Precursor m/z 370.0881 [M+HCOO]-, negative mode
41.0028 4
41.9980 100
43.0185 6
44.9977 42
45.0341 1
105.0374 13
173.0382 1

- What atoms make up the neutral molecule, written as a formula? C14H16FN3O3S
- Elemental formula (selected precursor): C15H17FN3O5S-
- Propose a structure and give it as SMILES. CCOCCSc1nnc(CNC(=O)c2ccc(F)cc2)o1
- Instrument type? Orbitrap ID-X
- CE: NCE 60
